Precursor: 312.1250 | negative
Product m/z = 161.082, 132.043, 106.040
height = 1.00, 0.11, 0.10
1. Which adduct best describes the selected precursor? [M-H]-
2. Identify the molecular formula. C16H16FN5O
3. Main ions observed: 161.082 C8H9N4-; 132.043 C6H4N4-
4. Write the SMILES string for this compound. CCc1nc2c(NC(=O)NCc3ccc(F)cc3)cccn2n1
5. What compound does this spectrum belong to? 3-{2-ETHYL-[1,2,4]TRIAZOLO[1,5-A]PYRIDIN-8-YL}-1-[(4-FLUOROPHENYL)METHYL]UREA
6. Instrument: Orbitrap ID-X
7. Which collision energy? NCE 60%
